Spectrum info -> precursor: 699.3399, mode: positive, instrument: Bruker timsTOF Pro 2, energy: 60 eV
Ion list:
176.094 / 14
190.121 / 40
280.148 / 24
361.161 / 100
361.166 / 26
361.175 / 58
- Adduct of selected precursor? [2M+Na]+
- Empirical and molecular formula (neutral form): C19H22N4O2
- Candidate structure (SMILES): NC(=O)CCn1ccc(NC(=O)C2CC23CCCc2ccccc23)n1
